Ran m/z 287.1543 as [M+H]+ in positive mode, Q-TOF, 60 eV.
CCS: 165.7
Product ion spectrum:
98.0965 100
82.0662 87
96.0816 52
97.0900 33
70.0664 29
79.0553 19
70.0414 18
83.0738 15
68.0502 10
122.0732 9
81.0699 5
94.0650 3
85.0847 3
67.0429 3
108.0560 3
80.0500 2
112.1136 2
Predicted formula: C12H22N4O2S. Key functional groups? sulfonamide, piperidine. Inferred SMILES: CCCCS(=O)(=O)N1CCCC(Cn2cncn2)C1.
